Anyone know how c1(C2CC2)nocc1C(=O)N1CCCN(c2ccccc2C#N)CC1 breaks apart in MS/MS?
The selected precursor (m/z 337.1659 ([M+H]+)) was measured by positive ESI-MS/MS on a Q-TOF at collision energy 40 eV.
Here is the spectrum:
dominant [> 30 %]: [108.0454, 136.0401, 202.1346]
intermediate [5–30 %]: [68.0143, 80.0507, 131.0617, 145.0773, 157.0771, 159.0929, 174.1036, 185.1085, 200.1194]
Collision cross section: 175.3
